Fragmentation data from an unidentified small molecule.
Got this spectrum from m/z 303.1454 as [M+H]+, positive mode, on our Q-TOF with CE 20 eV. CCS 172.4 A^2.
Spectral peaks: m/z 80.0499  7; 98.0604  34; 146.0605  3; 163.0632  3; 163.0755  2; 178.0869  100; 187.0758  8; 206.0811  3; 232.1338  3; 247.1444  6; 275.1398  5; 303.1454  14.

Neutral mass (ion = [M+H]+): 303.1454 - 1.0073 = 302.1381 Da.
Elemental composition C15H18N4O3 (+0.8 ppm, RDBE 9), picked from 34 formulas within 10 ppm.
What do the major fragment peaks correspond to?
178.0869 C10H12NO2+, loss of C5H7N3O
146.0605 C9H8NO+, loss of C6H11N3O2
Fragment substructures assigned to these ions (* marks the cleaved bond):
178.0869 *N1CCc2cc(O)c(OC)cc2C1
146.0605 *c1cc2c(cc1O)CCN(*)C2
It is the C15H18N4O3 compound drawn as CCn1cc(C(=O)N2CCc3cc(O)c(OC)cc3C2)nn1.
